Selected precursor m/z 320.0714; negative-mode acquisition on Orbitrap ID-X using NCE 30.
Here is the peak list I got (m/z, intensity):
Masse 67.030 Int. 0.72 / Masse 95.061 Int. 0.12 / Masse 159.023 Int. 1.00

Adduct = [M-H]-
Neutral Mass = 321.0783
Formula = C14H15N3O4S
Precursor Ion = C14H14N3O4S-
Fragments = 159.023 C5H7N2O2S-, 95.061 C5H7N2-, 67.030 C3H3N2-
Groups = carboxylic acid, aniline nitrogen, sulfonamide, benzene ring, pyrazole
Smiles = c12ccccc1CC(C(=O)O)N2S(=O)(=O)c1ccnn1CC
Name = 1-[(1-ethyl-1H-pyrazol-5-yl)sulfonyl]-2,3-dihydro-1H-indole-2-carboxylic acid
